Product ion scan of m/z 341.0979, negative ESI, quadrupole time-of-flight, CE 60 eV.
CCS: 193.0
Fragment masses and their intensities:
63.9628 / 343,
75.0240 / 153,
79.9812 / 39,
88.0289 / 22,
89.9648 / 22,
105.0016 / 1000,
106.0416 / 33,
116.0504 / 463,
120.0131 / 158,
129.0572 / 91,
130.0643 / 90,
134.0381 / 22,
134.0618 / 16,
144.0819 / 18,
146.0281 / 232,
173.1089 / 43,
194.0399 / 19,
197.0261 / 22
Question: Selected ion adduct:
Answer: [M-H]-
Question: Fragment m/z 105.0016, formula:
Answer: C3H5O2S-
Question: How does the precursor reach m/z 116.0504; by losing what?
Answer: C7H12FNO4S
Question: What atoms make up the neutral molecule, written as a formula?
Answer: C15H19FN2O4S
Question: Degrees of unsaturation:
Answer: 7
Question: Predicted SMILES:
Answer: O=C(O)c1ccc(CN2CCN(S(=O)(=O)C3CC3)CC2)c(F)c1
